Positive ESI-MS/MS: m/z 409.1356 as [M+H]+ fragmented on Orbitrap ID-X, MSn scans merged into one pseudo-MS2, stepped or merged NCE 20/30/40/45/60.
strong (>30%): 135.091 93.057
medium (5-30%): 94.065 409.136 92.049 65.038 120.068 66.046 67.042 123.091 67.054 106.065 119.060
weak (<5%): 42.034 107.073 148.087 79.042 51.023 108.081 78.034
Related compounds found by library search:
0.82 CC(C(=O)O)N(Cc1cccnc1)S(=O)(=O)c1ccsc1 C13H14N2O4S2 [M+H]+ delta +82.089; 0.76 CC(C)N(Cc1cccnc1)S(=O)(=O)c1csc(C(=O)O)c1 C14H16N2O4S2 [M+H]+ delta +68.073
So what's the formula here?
C18H24N4O3S2
Give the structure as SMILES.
C1CC(C(=O)NCc2ccc(N(C)C)nc2)CCN1S(=O)(=O)c1cccs1
